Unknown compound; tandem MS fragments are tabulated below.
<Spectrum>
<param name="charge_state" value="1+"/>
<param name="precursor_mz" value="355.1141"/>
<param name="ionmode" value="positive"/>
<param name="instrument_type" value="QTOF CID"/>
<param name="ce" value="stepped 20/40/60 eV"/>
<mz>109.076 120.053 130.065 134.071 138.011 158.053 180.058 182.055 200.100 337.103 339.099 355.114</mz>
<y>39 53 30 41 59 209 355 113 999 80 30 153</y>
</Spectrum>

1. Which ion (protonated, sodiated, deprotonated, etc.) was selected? [M+H]+
2. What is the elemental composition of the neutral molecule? C16H17ClF2N4O
3. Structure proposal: O=C1C(Nc2cnn(CC(F)F)c2)CCCN1c1ccccc1Cl
4. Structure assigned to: 1-(2-chlorophenyl)-3-{[1-(2,2-difluoroethyl)-1H-pyrazol-4-yl]amino}piperidin-2-one
